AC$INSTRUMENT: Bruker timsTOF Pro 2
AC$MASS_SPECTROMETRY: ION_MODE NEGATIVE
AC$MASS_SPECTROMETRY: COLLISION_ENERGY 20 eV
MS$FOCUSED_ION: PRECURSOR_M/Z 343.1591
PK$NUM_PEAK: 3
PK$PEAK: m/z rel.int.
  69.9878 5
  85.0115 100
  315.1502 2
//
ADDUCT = [M-H]-
NEUTRAL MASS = 344.1671
CANDIDATE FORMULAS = C18H24N4OS (-2.1 ppm), C21H20N4O (+7.7 ppm), C21H28S2 (+9.1 ppm); 52 CHNOPSFCl formulas within 10 ppm
FORMULA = C18H24N4OS
SMILES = CCc1nnsc1C(=O)NC1CCN(Cc2cccc(C)c2)CC1
NAME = 4-ethyl-N-{1-[(3-methylphenyl)methyl]piperidin-4-yl}-1,2,3-thiadiazole-5-carboxamide
